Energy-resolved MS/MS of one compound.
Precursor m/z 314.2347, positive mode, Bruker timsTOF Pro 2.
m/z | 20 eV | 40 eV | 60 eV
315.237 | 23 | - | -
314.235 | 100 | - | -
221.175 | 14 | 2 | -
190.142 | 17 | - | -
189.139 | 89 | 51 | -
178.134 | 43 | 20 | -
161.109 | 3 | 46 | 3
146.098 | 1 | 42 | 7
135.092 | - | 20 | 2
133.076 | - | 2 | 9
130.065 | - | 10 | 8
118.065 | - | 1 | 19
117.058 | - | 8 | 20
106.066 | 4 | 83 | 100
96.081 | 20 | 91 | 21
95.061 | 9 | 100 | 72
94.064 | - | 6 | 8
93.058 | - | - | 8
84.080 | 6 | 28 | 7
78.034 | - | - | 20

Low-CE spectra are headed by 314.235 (C18H28N5+); high-CE spectra are headed by 106.066 (C7H8N+).
- Adduct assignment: [M+H]+
- MolecularFormula: C18H27N5
- What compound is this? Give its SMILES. CN(Cc1nccn1C)C1CCN(CCc2ccccn2)CC1
